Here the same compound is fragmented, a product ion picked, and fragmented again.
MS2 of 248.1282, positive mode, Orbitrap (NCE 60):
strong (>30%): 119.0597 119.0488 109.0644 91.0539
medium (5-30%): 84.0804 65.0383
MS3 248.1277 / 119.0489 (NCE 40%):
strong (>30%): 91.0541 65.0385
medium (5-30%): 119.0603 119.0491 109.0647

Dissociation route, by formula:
C14H18NO3+, minus C6H11NO2 gives C8H7O+
1. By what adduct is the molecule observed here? [M+H]+
2. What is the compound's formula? C14H17NO3
3. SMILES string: O=C(c1ccc(C)cc1)N1CCCCC1C(=O)O
4. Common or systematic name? 1-(4-METHYLBENZOYL)PIPERIDINE-2-CARBOXYLIC ACID
